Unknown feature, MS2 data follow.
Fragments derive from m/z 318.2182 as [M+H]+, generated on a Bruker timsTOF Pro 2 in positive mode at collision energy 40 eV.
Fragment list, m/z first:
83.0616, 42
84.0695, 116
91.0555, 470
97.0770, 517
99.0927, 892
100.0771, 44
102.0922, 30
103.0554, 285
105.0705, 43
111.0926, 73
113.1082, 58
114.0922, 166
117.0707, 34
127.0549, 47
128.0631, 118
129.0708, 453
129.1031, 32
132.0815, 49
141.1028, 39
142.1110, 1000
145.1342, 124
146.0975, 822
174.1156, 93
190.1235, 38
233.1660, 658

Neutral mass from [M+H]+: 318.2182 - 1.0073 = 317.2109 Da.
Candidates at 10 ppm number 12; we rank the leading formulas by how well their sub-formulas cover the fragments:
C18H27N3O2 +1.9 ppm, 98%
C11H24FN9O +6.7 ppm, 71%
C15H28FN3O3 -1.7 ppm, 58%
Fragment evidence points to C18H27N3O2; deviation +1.9 ppm, 7 rings plus double bonds.
Main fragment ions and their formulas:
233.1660 C14H21N2O+, loss of C4H7NO
146.0975 C10H12N+, loss of C8H16N2O2
142.1110 C7H14N2O+, loss of C11H14NO
99.0927 C5H11N2+, loss of C13H17NO2
97.0770 C5H9N2+, loss of C13H19NO2
Structural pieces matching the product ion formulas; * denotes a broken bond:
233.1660 *C(c1ccccc1)N1CCN(CCOC)CC1
142.1110 *N1CCN(CCOC)CC1
99.0927 *CN1CCN(*)CC1
97.0770 *CN1CCN(*)CC1
It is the C18H27N3O2 compound drawn as COCCN1CCN(C(C(=O)NC2CC2)c2ccccc2)CC1.
